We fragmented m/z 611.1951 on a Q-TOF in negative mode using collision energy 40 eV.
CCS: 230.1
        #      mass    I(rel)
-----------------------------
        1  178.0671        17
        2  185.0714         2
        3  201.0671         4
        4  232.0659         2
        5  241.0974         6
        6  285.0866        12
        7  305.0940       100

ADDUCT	[2M-H]-
FORMULA	C15H15FN2O4
PRECURSOR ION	C30H29F2N4O8-
FRAGMENTS	305.0940 C15H14FN2O4-; 241.0974 C14H13N2O2-; 201.0671 C11H9N2O2-; 178.0671 C10H9FNO-
SMILES	O=C(NC1(C(=O)O)CC1)c1cc(N2CCCC2=O)ccc1F
